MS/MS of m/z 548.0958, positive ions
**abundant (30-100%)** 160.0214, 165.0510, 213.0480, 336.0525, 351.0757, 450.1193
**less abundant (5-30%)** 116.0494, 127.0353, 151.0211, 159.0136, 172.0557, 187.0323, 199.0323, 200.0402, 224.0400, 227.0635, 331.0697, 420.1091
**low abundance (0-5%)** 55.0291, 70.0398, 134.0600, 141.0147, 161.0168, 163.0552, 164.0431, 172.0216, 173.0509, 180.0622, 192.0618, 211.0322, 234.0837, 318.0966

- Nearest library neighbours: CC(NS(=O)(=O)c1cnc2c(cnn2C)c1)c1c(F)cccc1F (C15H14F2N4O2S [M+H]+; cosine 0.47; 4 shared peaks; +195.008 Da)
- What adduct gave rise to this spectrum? [M+H]+
- Candidate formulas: C23H20F2N5O5PS (-1.0 ppm), C18H28Cl2FN5O5S2 (-1.4 ppm), C19H23ClF5N5O2S2 (-3.0 ppm); 326 CHNOPSFCl formulas within 5 ppm
- Elemental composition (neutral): C23H20F2N5O5PS
- Which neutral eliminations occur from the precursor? H3O4P (phosphoric acid) to 450.1193
- In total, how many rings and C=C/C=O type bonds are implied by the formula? 16
- Assigned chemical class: Benzenoids > Benzene and substituted derivatives > Phenylpropanes
- Identify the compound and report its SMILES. CC(c1nc(-c2ccc(C#N)cc2)cs1)C(Cn1cncn1)(OCOP(=O)(O)O)c1ccc(F)cc1F
- Any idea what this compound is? Fosravuconazole
- Instrument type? Orbitrap ID-X, MSn scans merged into one pseudo-MS2
- CE: merged NCE 15/20/40/60
